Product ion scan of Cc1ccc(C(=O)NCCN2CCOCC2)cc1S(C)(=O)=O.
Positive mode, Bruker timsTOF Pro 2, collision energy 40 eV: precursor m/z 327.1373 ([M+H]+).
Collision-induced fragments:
BIG PEAKS (>30%): 240.0691, 197.0270 | MID-SIZE PEAKS (5-30%): 242.0667, 161.0838 | SMALL PEAKS (<5%): 199.0236, 118.0414, 114.0914
